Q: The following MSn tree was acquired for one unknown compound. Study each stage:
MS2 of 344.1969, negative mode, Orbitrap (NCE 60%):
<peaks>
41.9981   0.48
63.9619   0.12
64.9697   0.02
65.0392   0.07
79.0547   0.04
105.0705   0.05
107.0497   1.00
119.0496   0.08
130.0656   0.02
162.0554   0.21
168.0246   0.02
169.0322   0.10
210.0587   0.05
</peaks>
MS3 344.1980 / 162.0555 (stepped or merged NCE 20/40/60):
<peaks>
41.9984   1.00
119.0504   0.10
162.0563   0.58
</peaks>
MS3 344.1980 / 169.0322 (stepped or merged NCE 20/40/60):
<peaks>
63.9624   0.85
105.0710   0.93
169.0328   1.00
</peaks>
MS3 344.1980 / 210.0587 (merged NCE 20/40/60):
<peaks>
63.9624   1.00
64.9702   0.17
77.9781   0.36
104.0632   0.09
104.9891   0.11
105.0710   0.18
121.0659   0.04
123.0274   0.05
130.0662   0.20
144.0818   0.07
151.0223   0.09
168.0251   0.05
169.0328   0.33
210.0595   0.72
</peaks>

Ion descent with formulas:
C19H26N3O3-, minus C10H18N2O gives C9H8NO2-
Adduct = [M-H]-
Formula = C19H27N3O3
Smiles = O=C(NCCc1cccc(O)c1)N1CCC(C(=O)N2CCCC2)CC1
